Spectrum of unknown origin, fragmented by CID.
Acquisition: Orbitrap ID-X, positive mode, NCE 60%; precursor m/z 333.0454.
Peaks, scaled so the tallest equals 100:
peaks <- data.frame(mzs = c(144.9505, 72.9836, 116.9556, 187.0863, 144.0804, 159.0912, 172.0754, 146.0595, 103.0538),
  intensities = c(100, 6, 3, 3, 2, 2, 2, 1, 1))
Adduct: [M+H]+
Neutral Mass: 332.0386
Formula: C16H13ClN2O2S
Groups: amide, benzene ring, thiophene, aryl chloride
Smiles: Cc1coc(-c2cc(NC(=O)c3ccc(Cl)s3)ccc2C)n1
